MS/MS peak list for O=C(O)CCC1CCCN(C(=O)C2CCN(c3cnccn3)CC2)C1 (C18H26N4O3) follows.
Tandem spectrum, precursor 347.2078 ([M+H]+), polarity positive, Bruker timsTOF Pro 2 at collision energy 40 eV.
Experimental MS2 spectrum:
intense (> 30 %): 108.056 [C5H6N3+] 162.103 [C9H12N3+] 190.098 [C10H12N3O+] | moderate (5–30 %): 134.072 [C7H8N3+] 158.118 [C8H16NO2+] 160.087 [C9H10N3+] 172.088 [C10H10N3+] 252.160 [C14H22NO3+]
CCS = 175.2
